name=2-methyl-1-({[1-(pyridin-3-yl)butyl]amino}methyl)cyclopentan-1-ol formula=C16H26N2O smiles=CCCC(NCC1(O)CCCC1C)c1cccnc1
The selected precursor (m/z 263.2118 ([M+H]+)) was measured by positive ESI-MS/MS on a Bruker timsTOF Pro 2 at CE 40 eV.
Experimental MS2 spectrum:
{"msms": [[134.097, 77], [119.074, 56], [118.066, 50], [92.050, 100], [65.039, 5]]}
Ion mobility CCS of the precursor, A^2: 168.0
